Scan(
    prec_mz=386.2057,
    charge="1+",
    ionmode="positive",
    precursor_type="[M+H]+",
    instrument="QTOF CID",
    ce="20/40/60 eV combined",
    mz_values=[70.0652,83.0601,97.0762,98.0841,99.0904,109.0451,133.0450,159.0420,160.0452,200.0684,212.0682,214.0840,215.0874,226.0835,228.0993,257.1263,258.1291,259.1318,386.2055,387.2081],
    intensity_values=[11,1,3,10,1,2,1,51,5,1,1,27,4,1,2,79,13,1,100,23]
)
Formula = C19H26F3N3O2
Smiles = CC1CN(C(=O)CN2CCN(Cc3cccc(C(F)(F)F)c3)CC2)CCO1
